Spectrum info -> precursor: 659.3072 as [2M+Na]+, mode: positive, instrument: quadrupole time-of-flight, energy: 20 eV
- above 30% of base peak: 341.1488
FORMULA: C17H22N2O4
